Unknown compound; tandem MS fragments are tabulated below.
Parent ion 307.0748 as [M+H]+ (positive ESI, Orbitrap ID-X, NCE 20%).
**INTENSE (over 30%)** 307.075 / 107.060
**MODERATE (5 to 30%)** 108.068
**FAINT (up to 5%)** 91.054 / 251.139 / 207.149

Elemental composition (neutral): C14H14N2O4S
Structure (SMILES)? Nc1ccc(NS(=O)(=O)c2ccc3c(c2)OCCO3)cc1
